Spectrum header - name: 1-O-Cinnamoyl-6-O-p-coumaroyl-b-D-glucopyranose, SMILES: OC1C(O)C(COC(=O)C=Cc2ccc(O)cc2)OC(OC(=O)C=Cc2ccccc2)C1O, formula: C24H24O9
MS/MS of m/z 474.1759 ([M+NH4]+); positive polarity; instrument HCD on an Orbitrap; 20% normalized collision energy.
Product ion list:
97.0284	2
127.0389	4
131.0490	100
145.0495	3
147.0440	7
149.0597	32
275.0914	20
293.1021	30
